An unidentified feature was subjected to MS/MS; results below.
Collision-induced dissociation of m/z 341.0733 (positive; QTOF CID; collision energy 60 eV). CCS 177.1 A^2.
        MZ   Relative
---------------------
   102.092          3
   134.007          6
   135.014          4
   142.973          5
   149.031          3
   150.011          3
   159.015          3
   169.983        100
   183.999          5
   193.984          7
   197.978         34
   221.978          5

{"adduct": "[M+H]+", "fragments": "221.978 C10H5ClNOS+, 197.978 C8H5ClNOS+, 193.984 C9H5ClNS+, 183.999 C8H7ClNS+, 169.983 C7H5ClNS+, 142.973 C6H4ClS+, 135.014 C7H5NS+, 134.007 C7H4NS+", "formula": "C15H17ClN2O3S", "rdbe": "8", "smiles": "CC1COCCN1C(=O)CC1Sc2ccc(Cl)cc2NC1=O"}
